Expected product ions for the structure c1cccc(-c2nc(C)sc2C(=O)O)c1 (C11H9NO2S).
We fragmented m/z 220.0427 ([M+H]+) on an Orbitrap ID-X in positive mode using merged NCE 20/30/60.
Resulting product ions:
- Big peaks [> 30 %]: 89.039 133.011 202.032 220.043
- Mid-size peaks [5–30 %]: 91.054 174.037
- Small peaks [≤ 5 %]: 44.979 161.006
